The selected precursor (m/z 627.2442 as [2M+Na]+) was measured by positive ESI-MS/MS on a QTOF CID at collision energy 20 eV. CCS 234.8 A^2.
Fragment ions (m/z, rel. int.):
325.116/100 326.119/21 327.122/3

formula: C16H18N2O4
precursor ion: C32H36N4NaO8+
fragments: 325.116 C16H18N2NaO4+
